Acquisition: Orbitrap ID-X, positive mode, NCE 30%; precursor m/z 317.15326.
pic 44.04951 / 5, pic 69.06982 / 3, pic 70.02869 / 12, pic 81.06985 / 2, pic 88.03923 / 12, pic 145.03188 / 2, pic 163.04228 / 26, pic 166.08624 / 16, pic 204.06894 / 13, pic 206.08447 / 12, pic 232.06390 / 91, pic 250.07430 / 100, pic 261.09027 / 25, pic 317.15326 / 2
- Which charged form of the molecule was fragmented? [M+H]+
- Give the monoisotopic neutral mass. 316.1457
- Which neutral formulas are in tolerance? C14H24N2O4S (+1.0 ppm), C22H20O2 (-1.1 ppm), C11H25FN2O5S (-2.6 ppm), C7H19ClF2N10 (+2.9 ppm); 22 CHNOPSFCl formulas within 5 ppm
- Formula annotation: C14H24N2O4S
- Fragment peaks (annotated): 261.09027 C10H17N2O4S+; 232.06390 C9H14NO4S+; 163.04228 C6H11O3S+
- Can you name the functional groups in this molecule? sulfone, urea, morpholine, prenyl
- Predicted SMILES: CC(C)=CCNC(=O)N1CCOC2(CCS(=O)(=O)CC2)C1
